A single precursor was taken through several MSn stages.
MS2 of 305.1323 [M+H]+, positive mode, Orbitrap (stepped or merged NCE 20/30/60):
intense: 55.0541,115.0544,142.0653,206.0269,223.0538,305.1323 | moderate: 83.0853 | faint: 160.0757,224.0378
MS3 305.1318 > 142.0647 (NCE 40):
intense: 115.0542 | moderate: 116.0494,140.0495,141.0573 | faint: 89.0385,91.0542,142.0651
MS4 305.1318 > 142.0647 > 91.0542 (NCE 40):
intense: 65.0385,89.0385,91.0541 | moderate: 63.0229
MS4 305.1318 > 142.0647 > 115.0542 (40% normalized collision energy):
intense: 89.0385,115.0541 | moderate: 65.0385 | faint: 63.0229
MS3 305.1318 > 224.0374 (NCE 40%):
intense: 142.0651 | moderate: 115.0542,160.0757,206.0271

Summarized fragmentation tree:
C16H21N2O2S+ -(C6H13NO2S)-> C10H8N+ -(C3HN)-> C7H7+
C16H21N2O2S+ -(C6H13NO2S)-> C10H8N+ -(CHN)-> C9H7+
Formula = C16H20N2O2S
Smiles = c1cc2cccc(S(=O)(=O)NC(C)C3CCC3)c2nc1C
